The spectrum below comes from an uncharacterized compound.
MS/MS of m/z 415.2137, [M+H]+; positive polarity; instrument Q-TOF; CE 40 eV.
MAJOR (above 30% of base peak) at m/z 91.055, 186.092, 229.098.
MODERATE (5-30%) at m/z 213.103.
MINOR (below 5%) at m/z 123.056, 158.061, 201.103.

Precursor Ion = C25H27N4O2+
Diagnostic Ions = 91.055 = benzyl/tropylium
Formula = C25H26N4O2
Smiles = Cc1nn(Cc2ccccc2)c(C)c1C(=O)N1CCC(c2nc3ccccc3o2)CC1
